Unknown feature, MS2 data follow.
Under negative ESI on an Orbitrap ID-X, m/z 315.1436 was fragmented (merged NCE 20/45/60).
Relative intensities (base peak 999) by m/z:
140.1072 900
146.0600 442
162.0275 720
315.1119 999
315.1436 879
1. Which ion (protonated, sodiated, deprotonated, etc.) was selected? [M-H]-
2. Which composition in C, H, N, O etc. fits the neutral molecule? C14H19F3N4O
3. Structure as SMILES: CC(C)(C)NC(=O)C1CCN(c2cc(C(F)(F)F)ncn2)C1
4. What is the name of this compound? N-tert-butyl-1-[6-(trifluoromethyl)pyrimidin-4-yl]pyrrolidine-3-carboxamide
